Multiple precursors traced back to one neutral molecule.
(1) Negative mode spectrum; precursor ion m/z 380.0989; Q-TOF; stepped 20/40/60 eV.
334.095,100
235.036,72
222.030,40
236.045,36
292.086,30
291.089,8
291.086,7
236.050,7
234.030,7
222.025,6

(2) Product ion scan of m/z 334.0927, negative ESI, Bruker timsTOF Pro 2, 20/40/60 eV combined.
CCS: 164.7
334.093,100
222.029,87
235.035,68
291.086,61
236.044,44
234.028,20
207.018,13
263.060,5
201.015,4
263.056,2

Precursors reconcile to 335.1007 from 380.0989 as [M+HCOO]-, 335.1000 from 334.0927 as [M-H]-.
{"formula": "C15H12F3N5O", "fragments": "from the [M+HCOO]- precursor, 334.095 C15H11F3N5O-; 291.086 C14H10F3N4-; 236.045 C11H5F3N3-", "smiles": "N#Cc1cnc2c(F)c(F)c(F)cc2c1N1CCNC(C(N)=O)C1"}
